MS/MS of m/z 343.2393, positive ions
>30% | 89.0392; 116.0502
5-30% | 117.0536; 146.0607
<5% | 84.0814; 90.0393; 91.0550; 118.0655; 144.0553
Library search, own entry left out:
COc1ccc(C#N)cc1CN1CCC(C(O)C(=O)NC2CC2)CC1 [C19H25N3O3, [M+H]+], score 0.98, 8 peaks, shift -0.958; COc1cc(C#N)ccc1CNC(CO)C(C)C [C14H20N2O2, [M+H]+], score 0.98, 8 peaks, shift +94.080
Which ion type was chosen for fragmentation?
[M+H]+
Assigned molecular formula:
C21H30N2O2
Major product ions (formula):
146.0607 C9H8NO+; 116.0502 C8H6N+; 91.0550 C7H7+; 89.0392 C7H5+; 84.0814 C5H10N+
Give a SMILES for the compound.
COc1cc(C#N)ccc1CN1CCCCC1C1CC(C)CCC1O
Instrument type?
Bruker timsTOF Pro 2
CE:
60 eV
